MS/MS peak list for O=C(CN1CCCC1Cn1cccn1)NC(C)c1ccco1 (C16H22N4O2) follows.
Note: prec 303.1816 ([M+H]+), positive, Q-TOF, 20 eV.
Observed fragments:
strong (>30%): 95.049 [C6H7O+] 141.103 [C7H13N2O+] 164.119 [C9H14N3+] 209.140 [C10H17N4O+] 235.144 [C13H19N2O2+] 303.182 [C16H23N4O2+]
medium (5-30%): 96.081 [C6H10N+]
weak (<5%): 207.124 [C10H15N4O+]
CCS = 172.2
